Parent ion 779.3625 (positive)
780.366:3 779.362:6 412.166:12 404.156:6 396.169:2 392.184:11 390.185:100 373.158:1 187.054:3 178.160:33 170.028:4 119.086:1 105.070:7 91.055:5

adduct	[2M+H]+
neutral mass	389.1773
formula	C20H27N3O3S
fragments	390.185 C20H28N3O3S+; 178.160 C12H20N+; 105.070 C8H9+
diagnostic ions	91.055 = benzyl/tropylium
smiles	CC(C)C(CNC(=O)NCc1cccc(S(N)(=O)=O)c1)Cc1ccccc1
instrument	Bruker timsTOF Pro 2
collision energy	stepped 20/40/60 eV
ccs	264.8
